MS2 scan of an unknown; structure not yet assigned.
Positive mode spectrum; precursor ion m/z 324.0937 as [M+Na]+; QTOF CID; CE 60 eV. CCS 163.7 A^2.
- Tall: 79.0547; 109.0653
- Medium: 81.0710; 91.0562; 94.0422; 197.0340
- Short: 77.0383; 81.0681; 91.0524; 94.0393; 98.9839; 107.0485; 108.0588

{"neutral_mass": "301.1038", "fragments": "197.0340 C11H5N2O2+; 109.0653 C7H9O+; 81.0710 C6H9+; 79.0547 C6H7+; 77.0383 C6H5+", "formula": "C13H14F3N3O2", "groups": "amide, furan, pyrazole, trifluoromethyl", "name": "N-[1-(5-methylfuran-2-yl)ethyl]-2-[3-(trifluoromethyl)-1H-pyrazol-1-yl]acetamide", "smiles": "Cc1ccc(C(C)NC(=O)Cn2ccc(C(F)(F)F)n2)o1"}
